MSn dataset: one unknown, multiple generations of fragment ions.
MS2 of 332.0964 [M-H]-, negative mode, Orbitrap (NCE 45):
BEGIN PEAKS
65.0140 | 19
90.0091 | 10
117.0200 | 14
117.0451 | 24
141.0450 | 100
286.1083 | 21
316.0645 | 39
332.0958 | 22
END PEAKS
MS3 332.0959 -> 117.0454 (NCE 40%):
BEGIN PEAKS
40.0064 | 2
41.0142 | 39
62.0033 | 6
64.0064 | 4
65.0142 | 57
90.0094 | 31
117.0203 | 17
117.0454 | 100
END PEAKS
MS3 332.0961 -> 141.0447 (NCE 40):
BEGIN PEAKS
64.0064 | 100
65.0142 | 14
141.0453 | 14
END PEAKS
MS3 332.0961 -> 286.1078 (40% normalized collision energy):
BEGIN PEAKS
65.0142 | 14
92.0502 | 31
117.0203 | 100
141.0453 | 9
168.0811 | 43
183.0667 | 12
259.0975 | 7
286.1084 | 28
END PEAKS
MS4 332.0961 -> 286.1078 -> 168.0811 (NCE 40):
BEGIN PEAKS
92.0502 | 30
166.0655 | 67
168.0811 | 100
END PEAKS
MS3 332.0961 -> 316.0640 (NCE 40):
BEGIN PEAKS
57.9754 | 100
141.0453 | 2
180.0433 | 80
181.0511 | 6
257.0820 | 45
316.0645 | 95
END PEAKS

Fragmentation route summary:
C18H14N5S- -(CH2S)-> C17H12N5-
C18H14N5S- -(CH4)-> C17H10N5S-
formula	C18H15N5S
name	6-(methylsulfanyl)-N,1-diphenyl-1H-pyrazolo[3,4-d]pyrimidin-4-amine
smiles	CSc1nc(Nc2ccccc2)c2cnn(-c3ccccc3)c2n1
